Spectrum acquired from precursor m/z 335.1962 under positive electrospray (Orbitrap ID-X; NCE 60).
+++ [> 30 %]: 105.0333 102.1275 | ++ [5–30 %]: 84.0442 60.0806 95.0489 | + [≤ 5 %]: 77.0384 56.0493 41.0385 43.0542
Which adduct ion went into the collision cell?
[M+H]+
What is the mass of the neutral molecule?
334.1893
Possible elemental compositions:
C18H26N2O4 (-1.0 ppm), C11H26N8O2S (-3.1 ppm), C15H27FN2O5 (-4.4 ppm); 14 CHNOPSFCl formulas within 5 ppm
Give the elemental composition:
C18H26N2O4
Peak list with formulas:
105.0333 C7H5O+; 102.1275 C6H16N+; 95.0489 C6H7O+; 84.0442 C4H6NO+; 60.0806 C3H10N+
Do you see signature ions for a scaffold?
105.0333 = benzoyl
Top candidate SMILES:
c1(C(=O)NC(CCC(=O)O)C(=O)N(CCC)CCC)ccccc1
Identify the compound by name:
proglumide
